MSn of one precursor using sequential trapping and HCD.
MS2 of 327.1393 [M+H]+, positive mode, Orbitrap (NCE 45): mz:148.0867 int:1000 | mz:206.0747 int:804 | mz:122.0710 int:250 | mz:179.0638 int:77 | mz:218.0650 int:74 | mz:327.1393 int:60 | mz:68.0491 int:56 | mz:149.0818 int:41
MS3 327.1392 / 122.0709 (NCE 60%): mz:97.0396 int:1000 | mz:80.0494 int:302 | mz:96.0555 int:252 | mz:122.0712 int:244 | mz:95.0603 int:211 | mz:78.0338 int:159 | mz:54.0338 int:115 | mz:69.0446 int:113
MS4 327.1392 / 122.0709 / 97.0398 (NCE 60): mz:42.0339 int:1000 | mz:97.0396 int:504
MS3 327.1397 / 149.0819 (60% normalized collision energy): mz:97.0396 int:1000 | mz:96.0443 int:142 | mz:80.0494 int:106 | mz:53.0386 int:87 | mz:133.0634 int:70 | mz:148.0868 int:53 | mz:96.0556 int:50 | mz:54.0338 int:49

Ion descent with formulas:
C16H19N6S+, minus C10H11N3S gives C6H8N3+
C16H19N6S+, minus C9H10N2S gives C7H9N4+
Anyone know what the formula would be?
C16H18N6S
Connectivity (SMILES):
CCc1nc(N2CCN(c3ncccn3)CC2)c2ccsc2n1
